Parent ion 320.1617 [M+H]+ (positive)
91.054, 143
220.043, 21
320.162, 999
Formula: C17H17N7
Diagnostic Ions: 91.054 = benzyl/tropylium
Smiles: Cc1cc(C)n(-c2nc3c(N)ncnc3n2Cc2ccccc2)n1
Instrument: Orbitrap ID-X
Collision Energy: NCE 20
